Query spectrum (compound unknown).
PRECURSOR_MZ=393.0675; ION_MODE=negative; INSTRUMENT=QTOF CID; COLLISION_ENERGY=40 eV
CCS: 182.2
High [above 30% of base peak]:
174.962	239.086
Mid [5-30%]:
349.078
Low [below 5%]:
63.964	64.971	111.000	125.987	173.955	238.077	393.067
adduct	[M-H]-
neutral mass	394.0754
precursor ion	C18H18ClN2O4S-
fragments	349.078 C17H18ClN2O2S-, 239.086 C11H15N2O2S-, 174.962 C6H4ClO2S-
neutral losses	CO2 (carbon dioxide) to 349.078
formula	C18H19ClN2O4S
rdbe	10
groups	carboxylic acid, tertiary amine, sulfonamide, benzene ring, piperazine, aryl chloride
name	4-{[4-(3-chlorobenzenesulfonyl)piperazin-1-yl]methyl}benzoic acid
smiles	C1CN(S(=O)(=O)c2cccc(Cl)c2)CCN1Cc1ccc(C(=O)O)cc1
